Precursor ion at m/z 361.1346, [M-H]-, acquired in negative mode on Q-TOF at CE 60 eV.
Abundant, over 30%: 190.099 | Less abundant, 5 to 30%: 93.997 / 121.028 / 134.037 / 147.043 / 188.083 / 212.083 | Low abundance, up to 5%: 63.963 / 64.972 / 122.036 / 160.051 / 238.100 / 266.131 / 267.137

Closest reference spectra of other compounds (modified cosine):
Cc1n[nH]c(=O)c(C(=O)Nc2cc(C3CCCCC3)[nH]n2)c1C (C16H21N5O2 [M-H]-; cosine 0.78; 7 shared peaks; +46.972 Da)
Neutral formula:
C17H22N4O3S
Looking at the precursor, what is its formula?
C17H21N4O3S-
Structural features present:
amide; sulfonamide; benzene ring; pyrazole
Candidate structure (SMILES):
CNS(=O)(=O)c1cccc(C(=O)Nc2cc(C3CCCCC3)[nH]n2)c1
